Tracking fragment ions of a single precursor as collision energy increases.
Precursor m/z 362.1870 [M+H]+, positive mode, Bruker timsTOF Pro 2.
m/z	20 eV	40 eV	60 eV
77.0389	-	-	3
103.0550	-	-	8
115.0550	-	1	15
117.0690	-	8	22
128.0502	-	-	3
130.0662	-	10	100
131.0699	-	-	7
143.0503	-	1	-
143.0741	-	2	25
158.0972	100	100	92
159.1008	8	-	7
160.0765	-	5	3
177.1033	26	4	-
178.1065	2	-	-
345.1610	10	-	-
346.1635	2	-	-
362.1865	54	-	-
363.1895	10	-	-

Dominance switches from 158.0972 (C11H12N+) to 130.0662 (C9H8N+) across the collision energy range.
1. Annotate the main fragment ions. 177.1033 C10H13N2O+, 158.0972 C11H12N+, 143.0741 C10H9N+, 130.0662 C9H8N+, 117.0690 C9H9+, 115.0550 C9H7+
2. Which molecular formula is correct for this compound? C22H23N3O2
3. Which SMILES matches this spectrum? CCn1cc(CC(=O)N2CCc3c(cccc3C(N)=O)C2)c2ccccc21
4. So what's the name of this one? 2-[2-(1-ethyl-1H-indol-3-yl)acetyl]-1,2,3,4-tetrahydroisoquinoline-5-carboxamide
